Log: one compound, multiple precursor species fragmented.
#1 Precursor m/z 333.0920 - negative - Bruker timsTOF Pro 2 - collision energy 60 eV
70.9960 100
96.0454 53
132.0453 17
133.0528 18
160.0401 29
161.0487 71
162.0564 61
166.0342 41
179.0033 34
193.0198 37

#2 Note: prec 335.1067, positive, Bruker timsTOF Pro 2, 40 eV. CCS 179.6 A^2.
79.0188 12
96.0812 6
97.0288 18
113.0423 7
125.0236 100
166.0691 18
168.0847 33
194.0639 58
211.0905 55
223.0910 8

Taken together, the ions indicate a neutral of 334.0993 from 333.0920 as [M-H]-; 334.0994 from 335.1067 as [M+H]+.
Proposed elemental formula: C16H18N2O4S
Which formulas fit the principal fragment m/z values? from the [M-H]- precursor, 166.0342 C8H8NOS-; 96.0454 C5H6NO-
Suggested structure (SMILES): c1(C2CCCC2)nc(C)c(C(=O)NCc2ccc(C(=O)O)o2)s1
